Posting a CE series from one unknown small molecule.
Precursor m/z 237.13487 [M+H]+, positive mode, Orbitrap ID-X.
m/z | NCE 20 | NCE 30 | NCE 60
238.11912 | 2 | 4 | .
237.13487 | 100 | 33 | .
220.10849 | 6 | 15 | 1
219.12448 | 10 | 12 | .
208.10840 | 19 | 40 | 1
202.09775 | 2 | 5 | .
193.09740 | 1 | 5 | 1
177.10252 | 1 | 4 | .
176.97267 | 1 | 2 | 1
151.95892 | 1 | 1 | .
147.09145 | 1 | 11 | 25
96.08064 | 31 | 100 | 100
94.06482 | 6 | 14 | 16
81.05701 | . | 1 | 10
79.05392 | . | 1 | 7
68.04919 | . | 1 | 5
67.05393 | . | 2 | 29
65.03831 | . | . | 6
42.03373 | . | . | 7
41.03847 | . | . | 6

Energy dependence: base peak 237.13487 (C11H17N4O2+) at low CE -> 96.08064 (C6H10N+) at high CE.
Formula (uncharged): C11H16N4O2. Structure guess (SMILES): n1c(C(N)=O)cc2n1CC1(CCNCC1)OC2.
